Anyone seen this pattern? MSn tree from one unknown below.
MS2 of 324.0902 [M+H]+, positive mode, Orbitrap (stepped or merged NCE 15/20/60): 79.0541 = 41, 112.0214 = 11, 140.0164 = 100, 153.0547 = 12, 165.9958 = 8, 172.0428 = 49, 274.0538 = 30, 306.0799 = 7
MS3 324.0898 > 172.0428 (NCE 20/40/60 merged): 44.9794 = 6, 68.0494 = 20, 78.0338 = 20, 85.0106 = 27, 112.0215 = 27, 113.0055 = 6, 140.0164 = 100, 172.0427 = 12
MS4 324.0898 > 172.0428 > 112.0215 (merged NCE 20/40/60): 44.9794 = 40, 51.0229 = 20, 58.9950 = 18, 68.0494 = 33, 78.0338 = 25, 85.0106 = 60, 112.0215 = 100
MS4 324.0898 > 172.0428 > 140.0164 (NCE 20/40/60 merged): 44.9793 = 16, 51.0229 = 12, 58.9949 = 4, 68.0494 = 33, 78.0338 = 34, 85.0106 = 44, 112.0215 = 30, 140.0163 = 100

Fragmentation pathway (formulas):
C15H18NO5S+ -(C8H8O3)-> C7H10NO2S+ -(C2H4O2)-> C5H6NS+
C15H18NO5S+ -(C8H8O3)-> C7H10NO2S+ -(CH4O)-> C6H6NOS+
Formula	C15H17NO5S
Smiles	COC(=O)c1cc(C)sc1NC(=O)C1CC=CCC1C(=O)O
